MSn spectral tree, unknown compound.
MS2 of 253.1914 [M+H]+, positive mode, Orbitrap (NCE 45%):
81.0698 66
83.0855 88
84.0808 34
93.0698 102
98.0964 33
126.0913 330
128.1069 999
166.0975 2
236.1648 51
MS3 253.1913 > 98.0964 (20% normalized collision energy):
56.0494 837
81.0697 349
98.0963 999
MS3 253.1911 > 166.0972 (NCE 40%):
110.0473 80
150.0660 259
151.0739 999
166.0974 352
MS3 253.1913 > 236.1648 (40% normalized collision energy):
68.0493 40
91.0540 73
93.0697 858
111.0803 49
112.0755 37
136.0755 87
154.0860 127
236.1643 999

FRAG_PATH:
C14H25N2O2+ -(C8H13NO2)-> C6H12N+
C14H25N2O2+ -(H3N)-> C14H22NO2+
Question: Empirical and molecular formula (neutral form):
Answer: C14H24N2O2
Question: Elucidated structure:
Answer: NC1CCCC(C(=O)N2C3CCC2CC(O)C3)C1
